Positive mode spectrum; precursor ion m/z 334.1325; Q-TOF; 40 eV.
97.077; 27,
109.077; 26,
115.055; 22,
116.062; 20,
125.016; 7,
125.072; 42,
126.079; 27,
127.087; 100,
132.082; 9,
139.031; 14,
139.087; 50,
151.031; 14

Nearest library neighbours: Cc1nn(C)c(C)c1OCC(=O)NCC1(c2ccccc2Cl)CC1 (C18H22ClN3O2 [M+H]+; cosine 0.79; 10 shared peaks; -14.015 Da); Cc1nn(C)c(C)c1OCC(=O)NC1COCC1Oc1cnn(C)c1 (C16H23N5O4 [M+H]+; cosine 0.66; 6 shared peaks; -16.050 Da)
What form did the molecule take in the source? [M+H]+
Neutral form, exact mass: 333.1244
Formula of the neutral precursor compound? C17H20ClN3O2
Exercise: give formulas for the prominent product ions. 139.087 C7H11N2O+, 127.087 C6H11N2O+, 125.072 C6H9N2O+
Functional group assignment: amide; benzene ring; pyrazole; aryl chloride
SMILES: Cc1nn(C)c(C)c1OCC(=O)NC1CC1c1cccc(Cl)c1
